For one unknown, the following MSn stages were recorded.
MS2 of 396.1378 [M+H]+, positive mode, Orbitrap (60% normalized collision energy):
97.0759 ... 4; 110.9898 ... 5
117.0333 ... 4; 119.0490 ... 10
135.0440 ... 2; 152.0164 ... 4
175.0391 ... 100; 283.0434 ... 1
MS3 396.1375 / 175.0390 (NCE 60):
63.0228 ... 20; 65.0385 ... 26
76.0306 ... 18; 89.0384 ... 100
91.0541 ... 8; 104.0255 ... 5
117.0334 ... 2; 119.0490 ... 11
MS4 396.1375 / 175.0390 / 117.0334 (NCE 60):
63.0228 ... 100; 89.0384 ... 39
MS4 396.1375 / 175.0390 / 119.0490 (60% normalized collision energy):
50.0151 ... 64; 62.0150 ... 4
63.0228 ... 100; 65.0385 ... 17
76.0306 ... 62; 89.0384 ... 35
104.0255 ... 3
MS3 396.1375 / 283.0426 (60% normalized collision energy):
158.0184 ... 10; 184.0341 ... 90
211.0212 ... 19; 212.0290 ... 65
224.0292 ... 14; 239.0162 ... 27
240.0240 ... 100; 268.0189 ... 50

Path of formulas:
C21H22N3O3S+, minus C11H15N3S gives C10H7O3+, minus C2H2O2 gives C8H5O+
C21H22N3O3S+, minus C11H15N3S gives C10H7O3+, minus C2O2 gives C8H7O+
C21H22N3O3S+, minus C5H11N3 gives C16H11O3S+
FORMULA	C21H21N3O3S
SMILES	COc1cccc2cc(C(=O)NCC(c3ccsc3)n3nc(C)cc3C)oc12
